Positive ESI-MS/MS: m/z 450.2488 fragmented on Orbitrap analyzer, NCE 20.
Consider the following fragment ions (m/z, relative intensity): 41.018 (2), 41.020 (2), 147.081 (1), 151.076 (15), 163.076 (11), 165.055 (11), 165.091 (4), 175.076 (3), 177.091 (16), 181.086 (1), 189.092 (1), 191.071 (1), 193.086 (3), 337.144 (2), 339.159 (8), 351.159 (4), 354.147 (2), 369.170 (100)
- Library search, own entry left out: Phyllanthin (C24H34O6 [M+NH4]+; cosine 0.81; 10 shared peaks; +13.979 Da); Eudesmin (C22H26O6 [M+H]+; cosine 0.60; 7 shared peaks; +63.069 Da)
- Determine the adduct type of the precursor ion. [M+NH4]+
- Candidate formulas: C24H32O7 (+0.4 ppm), C18H39ClFN2O2PS (+1.7 ppm), C17H30ClFN8O2 (-3.4 ppm); 64 CHNOPSFCl formulas within 5 ppm
- Chemical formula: C24H32O7
- Annotate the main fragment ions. 369.170 C22H25O5+; 177.091 C11H13O2+; 151.076 C9H11O2+
- Predicted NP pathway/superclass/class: Shikimates and Phenylpropanoids / Lignans
- Exam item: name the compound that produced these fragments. Niranthin
- Molecular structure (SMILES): COCC(Cc1ccc(OC)c(OC)c1)C(COC)Cc1cc(OC)c2c(c1)OCO2
- Exam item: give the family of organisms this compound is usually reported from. Phyllanthaceae
